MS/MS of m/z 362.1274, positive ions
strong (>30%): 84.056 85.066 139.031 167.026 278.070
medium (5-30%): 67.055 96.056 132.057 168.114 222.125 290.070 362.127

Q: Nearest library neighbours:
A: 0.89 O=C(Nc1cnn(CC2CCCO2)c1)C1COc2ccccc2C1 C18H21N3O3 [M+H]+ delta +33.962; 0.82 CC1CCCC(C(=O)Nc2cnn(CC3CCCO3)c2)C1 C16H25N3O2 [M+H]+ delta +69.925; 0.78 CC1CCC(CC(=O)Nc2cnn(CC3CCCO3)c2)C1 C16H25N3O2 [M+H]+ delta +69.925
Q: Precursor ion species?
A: [M+H]+
Q: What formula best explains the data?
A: C18H20ClN3O3
Q: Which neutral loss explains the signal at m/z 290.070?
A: C4H8O
Q: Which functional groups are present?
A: amide; benzene ring; pyrazole; aryl chloride
Q: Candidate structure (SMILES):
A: C(C1CCCO1)n1cc(NC(=O)C2COc3ccc(Cl)cc3C2)cn1
Q: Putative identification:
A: 6-chloro-N-{1-[(oxolan-2-yl)methyl]-1H-pyrazol-4-yl}-3,4-dihydro-2H-1-benzopyran-3-carboxamide
Q: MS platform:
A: Bruker timsTOF Pro 2
Q: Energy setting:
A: 40 eV
Q: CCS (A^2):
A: 191.7
